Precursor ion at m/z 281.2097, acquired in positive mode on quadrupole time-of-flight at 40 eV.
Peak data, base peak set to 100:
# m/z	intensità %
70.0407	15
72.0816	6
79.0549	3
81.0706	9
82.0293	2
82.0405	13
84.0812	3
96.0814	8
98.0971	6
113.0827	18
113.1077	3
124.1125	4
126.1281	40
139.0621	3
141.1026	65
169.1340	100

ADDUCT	[M+H]+
FORMULA	C13H24N6O
SMILES	CCN1CCCCC1CNC(=O)N(C)Cc1nnc[nH]1
